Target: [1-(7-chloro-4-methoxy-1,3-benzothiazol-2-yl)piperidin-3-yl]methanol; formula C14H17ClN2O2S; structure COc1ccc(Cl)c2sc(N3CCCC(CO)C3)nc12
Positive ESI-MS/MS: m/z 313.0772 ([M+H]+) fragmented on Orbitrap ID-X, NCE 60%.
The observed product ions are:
79.0538 11 C6H7+
81.0694 14 C6H9+
184.9694 12
185.9771 8 C7H5ClNOS+
198.9849 40
199.9802 25
211.9807 15
212.9884 19 C8H6ClN2OS+
213.9961 10
225.9965 13
227.0039 41 C9H8ClN2OS+
228.0118 9
236.9883 9 C10H6ClN2OS+
239.0040 36 C10H8ClN2OS+
241.0197 47 C10H10ClN2OS+
251.0041 9 C11H8ClN2OS+
252.0119 12
253.0196 15 C11H10ClN2OS+
267.0354 100 C12H12ClN2OS+
313.0774 13 C14H18ClN2O2S+
